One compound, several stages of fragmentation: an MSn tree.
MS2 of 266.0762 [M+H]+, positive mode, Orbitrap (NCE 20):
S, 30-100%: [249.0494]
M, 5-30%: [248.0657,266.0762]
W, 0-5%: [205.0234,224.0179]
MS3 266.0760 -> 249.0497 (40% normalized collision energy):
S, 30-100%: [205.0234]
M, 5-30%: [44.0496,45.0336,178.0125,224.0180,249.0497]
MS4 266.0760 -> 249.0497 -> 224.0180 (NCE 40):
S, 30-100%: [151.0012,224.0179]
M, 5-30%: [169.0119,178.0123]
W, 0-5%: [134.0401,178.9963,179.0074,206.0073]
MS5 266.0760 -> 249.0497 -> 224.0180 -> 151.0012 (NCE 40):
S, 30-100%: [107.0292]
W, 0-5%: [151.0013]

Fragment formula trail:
C12H13FN3OS+ -(H3N)-> C12H10FN2OS+
Question: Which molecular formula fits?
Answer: C12H12FN3OS
Question: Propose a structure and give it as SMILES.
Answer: c1nc(C(=O)NCCN)c(-c2cccc(F)c2)s1
